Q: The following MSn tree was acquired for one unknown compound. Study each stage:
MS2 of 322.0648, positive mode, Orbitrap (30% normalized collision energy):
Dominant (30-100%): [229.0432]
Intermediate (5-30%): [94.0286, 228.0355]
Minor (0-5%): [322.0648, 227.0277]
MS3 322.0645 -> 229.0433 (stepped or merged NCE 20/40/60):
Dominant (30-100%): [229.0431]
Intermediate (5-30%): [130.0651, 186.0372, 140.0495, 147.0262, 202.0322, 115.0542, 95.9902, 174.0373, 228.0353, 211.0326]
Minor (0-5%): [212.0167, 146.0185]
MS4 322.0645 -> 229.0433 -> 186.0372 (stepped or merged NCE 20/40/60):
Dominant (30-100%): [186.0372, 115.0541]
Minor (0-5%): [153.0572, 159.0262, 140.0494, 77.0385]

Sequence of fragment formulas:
C17H12N3O2S+ -(C5H3NO)-> C12H9N2OS+ -(CHNO)-> C11H8NS+
- In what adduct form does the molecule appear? [M+H]+
- Top-ranked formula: C17H11N3O2S
- Please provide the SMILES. O=c1c2cc(-c3ccccc3)sc2ncn1N=Cc1ccco1
